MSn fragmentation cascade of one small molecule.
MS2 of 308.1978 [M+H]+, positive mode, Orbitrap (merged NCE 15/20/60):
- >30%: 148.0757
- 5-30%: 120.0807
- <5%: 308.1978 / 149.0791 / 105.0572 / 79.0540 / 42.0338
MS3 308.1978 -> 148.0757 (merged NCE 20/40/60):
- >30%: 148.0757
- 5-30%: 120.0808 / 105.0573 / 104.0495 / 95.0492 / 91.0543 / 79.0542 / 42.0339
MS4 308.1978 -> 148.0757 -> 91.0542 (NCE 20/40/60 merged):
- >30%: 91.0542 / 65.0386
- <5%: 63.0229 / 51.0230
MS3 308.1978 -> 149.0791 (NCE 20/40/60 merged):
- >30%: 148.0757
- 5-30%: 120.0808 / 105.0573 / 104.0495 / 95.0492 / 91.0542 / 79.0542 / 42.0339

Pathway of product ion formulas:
C16H26N3O3+ -(C7H16N2O2)-> C9H10NO+ -(C2H3NO)-> C7H7+
FORMULA	C16H25N3O3
SMILES	CN(C)c1ccc(C(=O)NCCCCCCC(=O)NO)cc1
